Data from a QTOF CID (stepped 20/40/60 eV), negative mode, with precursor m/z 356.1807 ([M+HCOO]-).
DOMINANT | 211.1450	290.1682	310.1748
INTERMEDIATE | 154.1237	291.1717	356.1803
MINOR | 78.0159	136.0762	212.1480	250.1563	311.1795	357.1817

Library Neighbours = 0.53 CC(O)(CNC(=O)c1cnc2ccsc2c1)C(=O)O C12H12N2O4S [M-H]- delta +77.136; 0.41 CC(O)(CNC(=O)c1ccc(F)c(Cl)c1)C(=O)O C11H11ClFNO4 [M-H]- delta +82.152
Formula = C13H24F3N3O2
Groups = alcohol, tertiary amine, urea, trifluoromethyl
Smiles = C(=O)(NCC(F)(F)F)NCC1(N(C)CCO)CCCCC1
